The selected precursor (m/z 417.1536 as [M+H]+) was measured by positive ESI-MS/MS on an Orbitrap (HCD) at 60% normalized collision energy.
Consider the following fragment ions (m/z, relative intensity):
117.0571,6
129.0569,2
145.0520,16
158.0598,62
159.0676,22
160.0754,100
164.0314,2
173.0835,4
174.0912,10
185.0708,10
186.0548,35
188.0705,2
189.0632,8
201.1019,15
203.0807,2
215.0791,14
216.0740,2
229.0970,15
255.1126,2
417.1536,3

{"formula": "C21H19F3N4O2", "smiles": "c12cc(OC)ccc1nccc2C(=O)N1CCN(c2ccc(C(F)(F)F)cn2)CC1"}
